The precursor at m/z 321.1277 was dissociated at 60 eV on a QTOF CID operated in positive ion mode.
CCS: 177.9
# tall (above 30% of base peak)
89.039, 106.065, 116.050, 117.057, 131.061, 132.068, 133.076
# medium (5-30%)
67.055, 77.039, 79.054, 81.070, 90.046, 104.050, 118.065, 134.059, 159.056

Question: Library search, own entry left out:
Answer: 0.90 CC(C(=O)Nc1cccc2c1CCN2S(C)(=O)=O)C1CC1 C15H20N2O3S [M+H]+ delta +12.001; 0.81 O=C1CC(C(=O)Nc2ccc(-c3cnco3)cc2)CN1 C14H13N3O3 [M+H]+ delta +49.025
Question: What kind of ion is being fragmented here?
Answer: [M+H]+
Question: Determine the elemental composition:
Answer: C16H20N2O3S
Question: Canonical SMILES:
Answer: CS(=O)(=O)N1CCc2c(NC(=O)CC3C=CCC3)cccc21
